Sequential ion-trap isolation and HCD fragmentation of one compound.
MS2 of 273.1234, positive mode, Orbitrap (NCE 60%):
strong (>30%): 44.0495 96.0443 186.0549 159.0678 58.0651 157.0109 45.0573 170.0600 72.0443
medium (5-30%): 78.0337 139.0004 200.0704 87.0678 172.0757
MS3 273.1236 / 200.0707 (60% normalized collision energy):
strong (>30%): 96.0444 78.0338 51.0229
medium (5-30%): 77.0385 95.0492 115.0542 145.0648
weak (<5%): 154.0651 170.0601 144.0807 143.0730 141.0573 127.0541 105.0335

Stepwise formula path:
C15H17N2O3+, minus C3H7NO gives C12H10NO2+
- Ionized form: [M+H]+
- Which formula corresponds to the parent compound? C15H16N2O3
- Translate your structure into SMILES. CN(C)C(=O)COc1ccc(Oc2ccccn2)cc1
